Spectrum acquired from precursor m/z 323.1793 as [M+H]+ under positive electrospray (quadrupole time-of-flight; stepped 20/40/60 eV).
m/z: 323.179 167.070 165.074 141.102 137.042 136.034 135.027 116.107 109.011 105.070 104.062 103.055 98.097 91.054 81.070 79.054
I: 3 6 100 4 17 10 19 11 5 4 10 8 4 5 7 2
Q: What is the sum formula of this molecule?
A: C17H26N2O2S
Q: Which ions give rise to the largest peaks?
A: 165.074 C10H13S+, 137.042 C8H9S+, 135.027 C8H7S+
Q: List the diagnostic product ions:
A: 91.054 = benzyl/tropylium
Q: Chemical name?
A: 1-{1-[4-(ethylsulfanyl)phenyl]ethyl}-3-[(3-hydroxycyclopentyl)methyl]urea
Q: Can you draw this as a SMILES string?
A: CCSc1ccc(C(C)NC(=O)NCC2CCC(O)C2)cc1
